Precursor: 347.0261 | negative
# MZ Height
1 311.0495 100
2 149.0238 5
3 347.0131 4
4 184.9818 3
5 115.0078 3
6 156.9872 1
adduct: [M+Cl]-
formula: C16H12N2O3S
fragments: 311.0495 C16H11N2O3S-; 149.0238 C8H5O3-
neutral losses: ClH (hydrogen chloride) to 311.0495
groups: amide, benzene ring, thiazole
smiles: c12cc(NC(=O)C3COc4ccccc4O3)ccc1ncs2
instrument: Orbitrap ID-X
collision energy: NCE 15%
